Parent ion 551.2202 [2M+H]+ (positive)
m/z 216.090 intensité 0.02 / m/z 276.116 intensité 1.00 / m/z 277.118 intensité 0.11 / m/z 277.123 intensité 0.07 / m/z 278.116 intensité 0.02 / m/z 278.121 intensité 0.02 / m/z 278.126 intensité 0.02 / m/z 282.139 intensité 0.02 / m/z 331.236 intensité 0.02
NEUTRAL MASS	275.1070
FORMULA	C14H14FN3O2
RDBE	9
INSTRUMENT	Bruker timsTOF Pro 2
COLLISION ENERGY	40 eV
